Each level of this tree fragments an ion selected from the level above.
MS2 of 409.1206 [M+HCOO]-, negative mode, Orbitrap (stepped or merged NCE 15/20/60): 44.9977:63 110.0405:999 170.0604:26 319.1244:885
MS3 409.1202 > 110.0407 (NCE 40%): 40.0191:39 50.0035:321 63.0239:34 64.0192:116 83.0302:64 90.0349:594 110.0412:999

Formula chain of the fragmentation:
C22H18FN2O5- -(C16H13NO5)-> C6H5FN-
Composition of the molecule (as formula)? C21H17FN2O3
Proposed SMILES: O=C(NCC1CN(c2ccc(F)cc2)C(=O)O1)c1cccc2ccccc12
